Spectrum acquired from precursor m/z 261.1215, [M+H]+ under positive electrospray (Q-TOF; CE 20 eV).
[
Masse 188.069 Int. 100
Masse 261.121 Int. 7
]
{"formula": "C12H15F3N2O", "smiles": "CCNC(=O)CNc1cccc(C(F)(F)F)c1C", "name": "N-ethyl-2-{[2-methyl-3-(trifluoromethyl)phenyl]amino}acetamide"}
